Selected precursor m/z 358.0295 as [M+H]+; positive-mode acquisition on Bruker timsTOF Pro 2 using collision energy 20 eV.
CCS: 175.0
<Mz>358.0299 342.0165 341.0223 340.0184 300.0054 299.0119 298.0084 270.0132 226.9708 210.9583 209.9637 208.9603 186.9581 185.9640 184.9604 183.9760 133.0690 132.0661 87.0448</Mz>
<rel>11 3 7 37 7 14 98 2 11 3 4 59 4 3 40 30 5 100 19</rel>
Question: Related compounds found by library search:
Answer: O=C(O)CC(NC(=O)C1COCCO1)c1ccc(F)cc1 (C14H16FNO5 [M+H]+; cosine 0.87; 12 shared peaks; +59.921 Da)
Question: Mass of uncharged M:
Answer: 357.0212
Question: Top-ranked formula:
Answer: C14H16BrNO5
Question: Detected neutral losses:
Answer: C2H4O2 (acetic acid) to 298.0084
Question: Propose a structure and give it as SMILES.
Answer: O=C(O)CC(NC(=O)C1COCCO1)c1cccc(Br)c1
